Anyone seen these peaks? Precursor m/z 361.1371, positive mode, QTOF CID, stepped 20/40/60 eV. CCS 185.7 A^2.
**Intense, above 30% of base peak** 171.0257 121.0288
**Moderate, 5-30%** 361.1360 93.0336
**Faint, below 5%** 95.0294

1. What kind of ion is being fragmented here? [M+H]+
2. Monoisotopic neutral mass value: 360.1285
3. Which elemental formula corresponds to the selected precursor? C19H19F2N2O3+
4. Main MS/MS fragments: 171.0257 C8H5F2O2+; 121.0288 C7H5O2+; 93.0336 C6H5O+
5. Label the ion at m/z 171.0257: C8H5F2O2+
6. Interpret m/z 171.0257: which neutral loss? C11H14N2O
7. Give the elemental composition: C19H18F2N2O3
8. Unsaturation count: 11
9. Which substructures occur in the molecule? amide, lactam, benzene ring
10. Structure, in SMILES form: c1ccccc1N1CCC(N(C)C(=O)c2ccc(OC(F)F)cc2)C1=O
